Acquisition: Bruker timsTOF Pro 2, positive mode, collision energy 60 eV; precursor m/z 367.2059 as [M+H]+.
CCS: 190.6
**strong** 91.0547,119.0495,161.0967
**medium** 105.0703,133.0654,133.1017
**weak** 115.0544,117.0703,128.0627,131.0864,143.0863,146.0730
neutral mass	366.1977
precursor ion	C19H31N2O3S+
diagnostic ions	91.0547 = benzyl/tropylium
formula	C19H30N2O3S
groups	tertiary amine; sulfonamide; benzene ring; piperidine
smiles	CCCS(=O)(=O)NC1CCN(Cc2cccc3c2OC(C)(C)C3)CC1
